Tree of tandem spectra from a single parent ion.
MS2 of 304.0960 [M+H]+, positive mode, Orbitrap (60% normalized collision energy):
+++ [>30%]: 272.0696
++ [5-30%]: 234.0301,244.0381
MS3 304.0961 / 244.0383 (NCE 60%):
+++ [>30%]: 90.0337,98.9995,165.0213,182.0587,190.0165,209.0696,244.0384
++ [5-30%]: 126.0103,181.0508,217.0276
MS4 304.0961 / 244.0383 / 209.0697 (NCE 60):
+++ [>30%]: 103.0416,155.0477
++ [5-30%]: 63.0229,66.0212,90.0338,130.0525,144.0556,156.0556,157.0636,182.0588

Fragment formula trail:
C14H15ClN5O+, minus C3H8O gives C11H7ClN5+, minus Cl gives C11H7N5+
formula	C14H14ClN5O
smiles	n1cnc2c(ncn2CC)c1Nc1cc(Cl)ccc1OC
